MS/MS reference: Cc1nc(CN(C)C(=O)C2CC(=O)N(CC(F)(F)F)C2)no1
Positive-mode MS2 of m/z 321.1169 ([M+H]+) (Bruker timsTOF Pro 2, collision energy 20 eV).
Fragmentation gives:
│ ProductMz │ relative abundance │ Annotation │
│ 86.072 │ 17 │ C3H8N3+ │
│ 112.038 │ 4 │ C5H6NO2+ │
│ 128.082 │ 84 │ C5H10N3O+ │
│ 166.048 │ 24 │ C6H7F3NO+ │
│ 182.093 │ 4 │ C8H12N3O2+ │
│ 194.044 │ 4 │ C7H7F3NO2+ │
│ 210.088 │ 100 │ C9H12N3O3+ │
│ 237.085 │ 75 │ C9H12F3N2O2+ │
│ 262.080 │ 5 │ C10H11F3N3O2+ │
│ 279.107 │ 57 │ C10H14F3N4O2+ │
│ 321.118 │ 91 │ C12H16F3N4O3+ │
Ion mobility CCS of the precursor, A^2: 158.9
